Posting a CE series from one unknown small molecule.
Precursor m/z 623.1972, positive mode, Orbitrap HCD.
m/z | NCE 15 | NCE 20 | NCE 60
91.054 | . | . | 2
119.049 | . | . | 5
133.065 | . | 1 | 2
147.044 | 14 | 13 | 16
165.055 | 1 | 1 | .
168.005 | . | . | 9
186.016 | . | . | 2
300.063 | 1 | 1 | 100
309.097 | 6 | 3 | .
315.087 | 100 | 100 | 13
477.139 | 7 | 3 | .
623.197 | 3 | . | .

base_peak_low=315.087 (C17H15O6+); base_peak_high=300.063 (C16H12O6+)
1. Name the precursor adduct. [M+H]+
2. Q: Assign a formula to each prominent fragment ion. 315.087 C17H15O6+; 300.063 C16H12O6+; 147.044 C9H7O2+
3. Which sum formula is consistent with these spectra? C29H34O15
4. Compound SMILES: COc1ccc(-c2cc(=O)c3c(O)c(OC)c(OC4OC(CO)C(O)C(O)C4OC4OC(C)C(O)C(O)C4O)cc3o2)cc1
